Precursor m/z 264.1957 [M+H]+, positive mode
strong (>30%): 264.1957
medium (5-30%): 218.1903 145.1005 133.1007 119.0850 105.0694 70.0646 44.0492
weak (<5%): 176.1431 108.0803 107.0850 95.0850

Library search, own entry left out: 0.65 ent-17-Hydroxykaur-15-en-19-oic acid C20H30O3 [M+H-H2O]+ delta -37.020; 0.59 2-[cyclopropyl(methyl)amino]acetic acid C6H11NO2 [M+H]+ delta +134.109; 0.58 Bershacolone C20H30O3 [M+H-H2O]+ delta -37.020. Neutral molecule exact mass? 263.1885. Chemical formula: C16H25NO2. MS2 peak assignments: 218.1903 C15H24N+, 145.1005 C11H13+, 133.1007 C10H13+, 119.0850 C9H11+, 105.0694 C8H9+, 95.0850 C7H11+, 70.0646 C4H8N+, 44.0492 C2H6N+. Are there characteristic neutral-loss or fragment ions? 70.0646 = pyrrolinium (proline/pyrrolidine immonium). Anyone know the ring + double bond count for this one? 5. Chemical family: Organoheterocyclic compounds > Indoles and derivatives. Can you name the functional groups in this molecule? lactone, tertiary amine, pyrrolidine. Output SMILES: CC(C)C1C2OC(=O)C1C1CCC3CN(C)C2C31C. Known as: Dendrobine. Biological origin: Dendrobium nobile, Dendrobium linawianum, Dendrobium chrysanthum. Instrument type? Orbitrap ID-X. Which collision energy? 60% (normalized).
